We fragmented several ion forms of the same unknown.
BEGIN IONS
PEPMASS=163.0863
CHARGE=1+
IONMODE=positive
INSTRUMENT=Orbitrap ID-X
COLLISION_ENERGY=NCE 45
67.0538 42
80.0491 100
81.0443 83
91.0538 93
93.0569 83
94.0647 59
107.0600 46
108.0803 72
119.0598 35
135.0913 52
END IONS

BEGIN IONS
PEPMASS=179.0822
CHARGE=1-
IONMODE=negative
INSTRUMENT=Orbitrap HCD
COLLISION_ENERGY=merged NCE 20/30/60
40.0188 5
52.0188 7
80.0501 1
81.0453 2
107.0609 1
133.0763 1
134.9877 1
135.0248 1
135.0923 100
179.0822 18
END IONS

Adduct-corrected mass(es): 180.0896 from 163.0863 as [M+H-H2O]+; 180.0895 from 179.0822 as [M-H]-.
What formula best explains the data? C9H12N2O2. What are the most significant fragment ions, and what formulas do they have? from the [M+H-H2O]+ precursor, 135.0913 C8H11N2+, 107.0600 C6H7N2+, 93.0569 C6H7N+, 81.0443 C4H5N2+, 67.0538 C5H7+. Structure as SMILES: O=C(O)c1n[nH]c2c1CCCCC2.
